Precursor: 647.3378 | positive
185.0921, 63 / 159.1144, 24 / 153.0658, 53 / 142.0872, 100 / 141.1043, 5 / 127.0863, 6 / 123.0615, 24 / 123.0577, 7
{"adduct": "[2M+H]+", "formula": "C16H22FN3O3", "fragments": "185.0921 C8H13N2O3+; 153.0658 C7H9N2O2+; 142.0872 C7H12NO2+", "name": "methyl 3-({[1-(4-fluorophenyl)ethyl]carbamoyl}amino)piperidine-1-carboxylate", "smiles": "COC(=O)N1CCCC(NC(=O)NC(C)c2ccc(F)cc2)C1", "instrument": "Bruker timsTOF Pro 2", "collision_energy": "60 eV", "ccs": "241.3"}
